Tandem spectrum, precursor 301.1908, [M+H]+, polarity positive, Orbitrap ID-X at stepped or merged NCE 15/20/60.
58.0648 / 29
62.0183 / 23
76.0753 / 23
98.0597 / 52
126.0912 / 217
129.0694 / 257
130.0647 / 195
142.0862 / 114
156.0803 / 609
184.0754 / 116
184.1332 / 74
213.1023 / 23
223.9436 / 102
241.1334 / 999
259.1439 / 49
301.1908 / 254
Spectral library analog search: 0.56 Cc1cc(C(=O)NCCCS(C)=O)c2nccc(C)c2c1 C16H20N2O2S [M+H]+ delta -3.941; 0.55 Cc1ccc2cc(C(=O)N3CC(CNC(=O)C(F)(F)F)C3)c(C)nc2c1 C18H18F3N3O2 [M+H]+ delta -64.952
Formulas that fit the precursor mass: C18H24N2O2 (-0.8 ppm), C13H24F4N2O (+3.5 ppm), C11H21FN8O (+4.3 ppm); 11 CHNOPSFCl formulas within 5 ppm
Composition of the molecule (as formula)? C18H24N2O2
Annotated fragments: 241.1334 C15H17N2O+; 156.0803 C11H10N+; 129.0694 C10H9+
Inferred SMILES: CC(C)OCCCN1C(=O)CCC1c1c[nH]c2ccccc12
